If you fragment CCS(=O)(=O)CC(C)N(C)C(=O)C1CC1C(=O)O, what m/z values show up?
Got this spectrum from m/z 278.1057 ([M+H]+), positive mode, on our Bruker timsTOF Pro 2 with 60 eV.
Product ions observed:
high | 81.001,124.077,85.029,71.014,95.013,72.082,113.024,96.082
mid | 139.099,142.087,138.092,77.007,70.066,81.057,166.087,69.035
